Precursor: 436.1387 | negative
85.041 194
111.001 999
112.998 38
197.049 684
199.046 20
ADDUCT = [M+HCOO]-
FORMULA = C18H22ClN5O3
FRAGMENTS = 197.049 C9H10ClN2O-, 111.001 C6H4Cl-, 85.041 C3H5N2O-
SMILES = O=C(NCCNC(=O)c1ccc(Cl)cc1)Nc1cnn(CC2CCCO2)c1
NAME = 4-chloro-N-{2-[({1-[(oxolan-2-yl)methyl]-1H-pyrazol-4-yl}carbamoyl)amino]ethyl}benzamide
INSTRUMENT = Bruker timsTOF Pro 2
COLLISION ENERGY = 60 eV
CCS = 211.1
